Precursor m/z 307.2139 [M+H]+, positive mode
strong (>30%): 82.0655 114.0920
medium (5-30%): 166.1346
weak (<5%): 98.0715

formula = C16H26N4O2
smiles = COC1CC(C(=O)Nc2cc(C3CCCC3)nn2C)N(C)C1
instrument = Bruker timsTOF Pro 2
collision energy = 40 eV
ccs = 179.9
